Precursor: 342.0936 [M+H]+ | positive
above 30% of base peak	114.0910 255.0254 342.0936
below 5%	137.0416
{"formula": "C14H19N3O3S2", "fragments": "255.0254 C10H11N2O2S2+, 114.0910 C6H12NO+", "groups": "sulfone; tertiary amine; benzene ring; morpholine; thiazole", "smiles": "CS(=O)(=O)c1cccc2sc(NCCN3CCOCC3)nc12", "instrument": "Orbitrap ID-X", "collision_energy": "NCE 30"}
